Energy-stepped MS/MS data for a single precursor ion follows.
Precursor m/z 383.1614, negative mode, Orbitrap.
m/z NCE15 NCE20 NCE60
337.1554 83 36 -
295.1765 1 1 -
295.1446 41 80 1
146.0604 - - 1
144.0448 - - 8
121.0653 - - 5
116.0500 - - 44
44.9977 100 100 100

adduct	[M+HCOO]-
formula	C20H22N2O3
smiles	N(Cc1cc(C)cc(OC)c1)C(=O)C1Cc2ccccc2N1C(C)=O
